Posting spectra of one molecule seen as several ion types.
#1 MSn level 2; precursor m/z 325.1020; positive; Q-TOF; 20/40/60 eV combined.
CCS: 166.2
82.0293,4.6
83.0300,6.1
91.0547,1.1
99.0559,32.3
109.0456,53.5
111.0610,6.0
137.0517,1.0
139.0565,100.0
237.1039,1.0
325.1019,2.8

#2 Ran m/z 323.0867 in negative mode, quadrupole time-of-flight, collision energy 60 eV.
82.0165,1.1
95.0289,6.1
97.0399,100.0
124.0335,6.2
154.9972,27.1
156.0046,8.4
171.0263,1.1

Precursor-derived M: 324.0947 from 325.1020 as [M+H]+, 324.0940 from 323.0867 as [M-H]-.
Formula	C15H17FN2O3S
Fragments	from the [M+H]+ precursor, 139.0565 C8H8FO+, 111.0610 C7H8F+, 109.0456 C7H6F+, 99.0559 C4H7N2O+, 83.0300 C5H4F+
Smiles	c1(F)ccc(OC)c(CSC(C)C(=O)Nc2cc(C)no2)c1
Name	2-{[(5-fluoro-2-methoxyphenyl)methyl]sulfanyl}-N-(3-methyl-1,2-oxazol-5-yl)propanamide
